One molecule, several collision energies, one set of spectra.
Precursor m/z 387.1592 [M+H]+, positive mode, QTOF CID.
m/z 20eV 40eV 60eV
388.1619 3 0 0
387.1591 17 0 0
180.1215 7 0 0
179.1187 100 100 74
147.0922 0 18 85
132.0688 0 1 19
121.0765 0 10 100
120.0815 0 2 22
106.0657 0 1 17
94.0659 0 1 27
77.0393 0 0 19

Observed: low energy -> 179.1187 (C10H15N2O+) base peak; high energy -> 121.0765 (C7H9N2+) base peak.
{"fragments": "179.1187 C10H15N2O+, 147.0922 C9H11N2+, 132.0688 C8H8N2+, 121.0765 C7H9N2+, 120.0815 C8H10N+, 106.0657 C7H8N+, 94.0659 C6H8N+, 77.0393 C6H5+", "formula": "C20H23ClN4O2", "smiles": "COCCn1cc2c(n1)C(NC(=O)Cc1c[nH]c3ccc(Cl)cc13)CCC2", "name": "2-(5-chloro-1H-indol-3-yl)-N-[2-(2-methoxyethyl)-4,5,6,7-tetrahydro-2H-indazol-7-yl]acetamide"}
